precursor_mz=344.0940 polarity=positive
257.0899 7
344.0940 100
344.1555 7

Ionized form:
[M+Na]+
Give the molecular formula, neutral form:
C17H15N5S
SMILES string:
CCC(c1ccccc1)c1nn2c(-c3ccccn3)nnc2s1
Instrument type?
Orbitrap ID-X
Energy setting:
NCE 20/30/60 merged
